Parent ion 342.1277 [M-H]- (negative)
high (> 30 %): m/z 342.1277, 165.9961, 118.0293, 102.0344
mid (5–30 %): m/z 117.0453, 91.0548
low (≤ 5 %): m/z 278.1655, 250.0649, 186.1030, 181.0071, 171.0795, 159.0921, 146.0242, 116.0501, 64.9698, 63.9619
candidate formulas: C18H21N3O2S (-1.4 ppm), C10H23ClFN7OS (-2.2 ppm), C12H24Cl2FN5O (+2.3 ppm), C19H22NO3P (+3.6 ppm), C15H22FN3O3S (-4.7 ppm); 28 CHNOPSFCl formulas within 5 ppm
formula: C18H21N3O2S
precursor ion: C18H20N3O2S-
fragments: 250.0649 C11H12N3O2S-; 181.0071 C7H5N2O2S-; 165.9961 C7H4NO2S-; 116.0501 C8H6N-; 102.0344 C7H4N-; 91.0548 C7H7-
neutral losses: C7H8 (toluene) to 250.0649
smiles: CN(C)CC(Cc1ccccc1)NS(=O)(=O)c1ccc(C#N)cc1
instrument: Orbitrap ID-X
collision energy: NCE 20/45/60 merged
